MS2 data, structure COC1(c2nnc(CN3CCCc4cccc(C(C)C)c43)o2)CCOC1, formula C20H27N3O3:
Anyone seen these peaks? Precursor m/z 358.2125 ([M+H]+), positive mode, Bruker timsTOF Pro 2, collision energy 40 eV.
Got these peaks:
#mass/charge  Relative  assignment
145.089  64  C10H11N+
146.097  53  C10H12N+
160.112  51  C11H14N+
173.120  216  C12H15N+
175.136  30  C12H17N+
188.144  999  C13H18N+
CCS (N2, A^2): 190.5
